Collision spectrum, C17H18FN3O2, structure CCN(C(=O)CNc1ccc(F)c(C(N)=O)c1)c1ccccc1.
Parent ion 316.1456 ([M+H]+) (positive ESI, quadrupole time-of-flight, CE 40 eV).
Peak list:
93.0575,0.12 (C6H7N+)|94.0653,0.16 (C6H8N+)|122.0404,0.04 (C7H5FN+)|122.0970,0.23 (C8H12N+)|123.0478,0.03 (C7H6FN+)|124.0562,0.12 (C7H7FN+)|147.0561,0.03|149.0516,0.08 (C8H6FN2+)|150.0356,0.12 (C8H5FNO+)|167.0623,1.00 (C8H8FN2O+)
